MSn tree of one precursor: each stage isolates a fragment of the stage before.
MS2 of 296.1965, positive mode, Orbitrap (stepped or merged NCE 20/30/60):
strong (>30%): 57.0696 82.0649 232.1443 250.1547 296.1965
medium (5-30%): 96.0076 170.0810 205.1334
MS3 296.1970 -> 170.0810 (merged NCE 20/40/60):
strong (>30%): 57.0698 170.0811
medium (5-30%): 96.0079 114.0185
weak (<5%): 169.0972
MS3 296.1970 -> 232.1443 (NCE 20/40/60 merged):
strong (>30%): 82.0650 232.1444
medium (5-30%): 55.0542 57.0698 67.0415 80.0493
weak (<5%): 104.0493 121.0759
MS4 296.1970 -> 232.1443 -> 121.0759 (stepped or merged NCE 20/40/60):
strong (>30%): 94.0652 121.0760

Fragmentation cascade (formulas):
C15H26N3O3+ -(C2H8O2)-> C13H18N3O+ -(C6H9NO)-> C7H9N2+
What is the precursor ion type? [M+H]+
Formula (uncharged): C15H25N3O3
Proposed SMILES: CCOC1CN(C(=O)c2coc(C(C)(C)C)n2)CC1CN
